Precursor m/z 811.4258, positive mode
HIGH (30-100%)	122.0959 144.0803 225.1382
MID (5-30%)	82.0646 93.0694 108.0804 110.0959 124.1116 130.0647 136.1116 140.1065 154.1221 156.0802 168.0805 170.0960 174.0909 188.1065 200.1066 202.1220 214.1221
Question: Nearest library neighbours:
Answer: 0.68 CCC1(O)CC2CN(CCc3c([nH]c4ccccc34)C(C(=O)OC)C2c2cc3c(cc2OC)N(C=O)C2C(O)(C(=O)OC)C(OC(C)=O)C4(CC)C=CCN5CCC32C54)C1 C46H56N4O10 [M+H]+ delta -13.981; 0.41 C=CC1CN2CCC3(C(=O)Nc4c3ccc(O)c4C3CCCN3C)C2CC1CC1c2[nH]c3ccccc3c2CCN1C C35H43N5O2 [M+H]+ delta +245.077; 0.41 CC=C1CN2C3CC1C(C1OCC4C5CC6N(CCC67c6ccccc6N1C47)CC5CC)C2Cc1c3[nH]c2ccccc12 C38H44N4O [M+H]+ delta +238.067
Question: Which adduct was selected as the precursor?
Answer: [M+H]+
Question: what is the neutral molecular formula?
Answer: C46H58N4O9
Question: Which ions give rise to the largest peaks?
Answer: 225.1382 C15H17N2+; 188.1065 C12H14NO+; 144.0803 C10H10N+; 124.1116 C8H14N+; 122.0959 C8H12N+
Question: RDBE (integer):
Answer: 20
Question: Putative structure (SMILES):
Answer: CCC1(O)CC2CN(CCc3c([nH]c4ccccc34)C(C(=O)OC)(c3cc4c(cc3OC)N(C)C3C(O)(C(=O)OC)C(OC(C)=O)C5(CC)C=CCN6CCC43C65)C2)C1
Question: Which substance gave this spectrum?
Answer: vinblastine
Question: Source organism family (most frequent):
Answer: Apocynaceae
Question: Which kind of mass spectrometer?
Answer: Orbitrap ID-X
Question: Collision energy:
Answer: NCE 60%
